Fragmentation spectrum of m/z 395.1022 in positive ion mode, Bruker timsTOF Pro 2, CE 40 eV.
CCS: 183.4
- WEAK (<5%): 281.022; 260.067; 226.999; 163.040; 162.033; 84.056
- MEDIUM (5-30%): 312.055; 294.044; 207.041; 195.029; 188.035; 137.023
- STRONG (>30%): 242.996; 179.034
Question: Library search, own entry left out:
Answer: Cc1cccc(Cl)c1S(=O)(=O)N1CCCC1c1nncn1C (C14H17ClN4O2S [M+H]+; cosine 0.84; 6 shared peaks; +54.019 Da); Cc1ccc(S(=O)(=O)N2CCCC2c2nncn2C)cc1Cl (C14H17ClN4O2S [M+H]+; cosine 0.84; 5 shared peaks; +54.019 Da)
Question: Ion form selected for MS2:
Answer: [M+H]+
Question: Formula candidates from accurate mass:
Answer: C16H18N4O6S (+0.6 ppm), C14H20FN2O8P (+2.0 ppm), C12H25F2N2O4PS2 (-3.1 ppm), C10H22ClF2N6O2PS (+7.6 ppm); 190 CHNOPSFCl formulas within 10 ppm
Question: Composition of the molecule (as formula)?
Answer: C16H18N4O6S
Question: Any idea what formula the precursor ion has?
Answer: C16H19N4O6S+
Question: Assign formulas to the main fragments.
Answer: 294.044 C13H12NO5S+; 242.996 C9H7O6S+; 179.034 C9H7O4+
Question: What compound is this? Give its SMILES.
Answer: Cn1cnnc1C1CCCN1S(=O)(=O)c1cc2c(c(C(=O)O)c1)OCCO2
Question: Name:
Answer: 7-{[2-(4-methyl-4H-1,2,4-triazol-3-yl)pyrrolidin-1-yl]sulfonyl}-2,3-dihydro-1,4-benzodioxine-5-carboxylic acid
